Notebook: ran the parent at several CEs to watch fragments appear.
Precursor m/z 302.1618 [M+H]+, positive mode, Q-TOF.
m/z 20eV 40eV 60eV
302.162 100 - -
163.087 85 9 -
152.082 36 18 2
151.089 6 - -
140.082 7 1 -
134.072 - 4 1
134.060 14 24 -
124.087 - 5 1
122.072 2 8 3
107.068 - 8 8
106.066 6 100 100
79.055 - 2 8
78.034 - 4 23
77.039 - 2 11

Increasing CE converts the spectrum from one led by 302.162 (C15H20N5O2+) to one led by 106.066 (C7H8N+).
{"fragments": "163.087 C9H11N2O+; 152.082 C7H10N3O+; 134.060 C8H8NO+; 106.066 C7H8N+; 78.034 C5H4N+; 77.039 C6H5+", "formula": "C15H19N5O2", "smiles": "CCc1cccnc1C(=O)NCC1CCOC1c1ncn[nH]1"}
